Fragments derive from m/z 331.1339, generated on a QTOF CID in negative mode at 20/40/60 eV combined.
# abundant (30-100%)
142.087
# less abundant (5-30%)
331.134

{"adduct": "[M-H]-", "candidate_formulas": "C22H20O3 (-0.2 ppm), C12H18F2N6O3 (+1.0 ppm), C14H24N2O5S (+1.8 ppm), C13H27Cl2FN2O2 (-6.6 ppm), C17H26F2S2 (-9.7 ppm); 58 CHNOPSFCl formulas within 10 ppm", "formula": "C14H24N2O5S", "smiles": "CC1CC(C(=O)O)CN(C(=O)NCC2CCCCS2(=O)=O)C1", "name": "1-{[(1,1-dioxo-1lambda6-thian-2-yl)methyl]carbamoyl}-5-methylpiperidine-3-carboxylic acid"}
